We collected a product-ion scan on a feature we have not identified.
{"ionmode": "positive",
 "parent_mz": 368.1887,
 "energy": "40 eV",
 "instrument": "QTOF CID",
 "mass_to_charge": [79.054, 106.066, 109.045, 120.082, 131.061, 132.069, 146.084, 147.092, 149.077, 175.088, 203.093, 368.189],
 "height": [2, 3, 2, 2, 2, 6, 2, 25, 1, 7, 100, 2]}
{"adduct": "[M+H]+", "formula": "C20H22FN5O", "smiles": "Cc1nn(C)c(C)c1-c1cc(C(=O)NC2CC(c3ccccc3F)C2)[nH]n1", "name": "1',3',5'-trimethyl-N-[(1r,3r)-3-(2-fluorophenyl)cyclobutyl]-1H,1'H-[3,4'-bipyrazole]-5-carboxamide"}
